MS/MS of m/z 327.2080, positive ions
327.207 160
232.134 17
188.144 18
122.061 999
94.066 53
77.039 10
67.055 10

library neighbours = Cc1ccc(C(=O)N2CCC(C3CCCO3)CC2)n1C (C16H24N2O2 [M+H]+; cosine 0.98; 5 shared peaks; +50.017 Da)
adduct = [M+H]+
formula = C20H26N2O2
rdbe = 9
smiles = Cc1ccc(C(=O)N2CCCC(CO)(Cc3ccccc3)C2)n1C
instrument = Bruker timsTOF Pro 2
collision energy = 20/40/60 eV combined
